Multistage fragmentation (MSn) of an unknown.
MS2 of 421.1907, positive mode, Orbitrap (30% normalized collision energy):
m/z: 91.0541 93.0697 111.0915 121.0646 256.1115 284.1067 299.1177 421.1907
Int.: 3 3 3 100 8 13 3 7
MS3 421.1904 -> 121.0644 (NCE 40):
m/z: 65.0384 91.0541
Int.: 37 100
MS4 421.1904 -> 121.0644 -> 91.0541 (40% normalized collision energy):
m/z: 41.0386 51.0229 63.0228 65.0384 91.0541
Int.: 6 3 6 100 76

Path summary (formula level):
C20H29N4O4S+ -(C12H20N4O3S)-> C8H9O+ -(CH2O)-> C7H7+
What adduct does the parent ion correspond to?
[M+H]+
Deduce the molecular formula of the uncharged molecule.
C20H28N4O4S
Putative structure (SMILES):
COc1ccccc1CNC(=O)C1CCN(S(=O)(=O)c2cn(C(C)C)cn2)CC1
Identify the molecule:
N-[(2-METHOXYPHENYL)METHYL]-1-{[1-(PROPAN-2-YL)-1H-IMIDAZOL-4-YL]SULFONYL}PIPERIDINE-4-CARBOXAMIDE
